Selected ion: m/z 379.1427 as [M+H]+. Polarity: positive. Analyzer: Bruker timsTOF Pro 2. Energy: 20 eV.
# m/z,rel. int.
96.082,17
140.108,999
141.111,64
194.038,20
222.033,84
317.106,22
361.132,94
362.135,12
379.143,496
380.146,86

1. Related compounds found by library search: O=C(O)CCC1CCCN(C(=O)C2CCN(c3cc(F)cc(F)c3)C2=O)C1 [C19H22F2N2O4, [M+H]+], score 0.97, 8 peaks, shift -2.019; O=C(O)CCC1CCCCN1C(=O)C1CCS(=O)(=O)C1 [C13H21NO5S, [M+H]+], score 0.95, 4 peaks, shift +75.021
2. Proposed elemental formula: C19H23ClN2O4
3. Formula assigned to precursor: C19H24ClN2O4+
4. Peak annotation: 361.132 C19H22ClN2O3+, 222.033 C11H9ClNO2+, 140.108 C8H14NO+
5. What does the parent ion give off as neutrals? H2O (water) to 361.132
6. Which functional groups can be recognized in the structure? carboxylic acid; amide; lactam; benzene ring; piperidine; aryl chloride
7. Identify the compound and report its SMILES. O=C(O)CCC1CCCN(C(=O)C2CCN(c3ccc(Cl)cc3)C2=O)C1
